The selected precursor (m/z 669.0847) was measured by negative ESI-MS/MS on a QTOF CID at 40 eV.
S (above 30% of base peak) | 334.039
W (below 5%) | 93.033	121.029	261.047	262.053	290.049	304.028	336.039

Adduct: [2M-H]-
Formula: C15H13NO6S
Smiles: O=C(O)c1cccc(CNS(=O)(=O)c2ccc3c(c2)OCO3)c1
Name: 3-[(1,3-dioxaindane-5-sulfonamido)methyl]benzoic acid
